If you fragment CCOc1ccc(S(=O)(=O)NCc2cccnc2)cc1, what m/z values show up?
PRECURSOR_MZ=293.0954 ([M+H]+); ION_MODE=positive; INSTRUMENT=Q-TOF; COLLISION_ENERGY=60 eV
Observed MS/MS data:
107.0607 ... 100 / 79.0418 ... 98 / 80.0496 ... 60 / 93.0571 ... 7 / 92.0496 ... 7 / 78.0340 ... 4 / 105.0449 ... 2
CCS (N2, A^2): 173.4
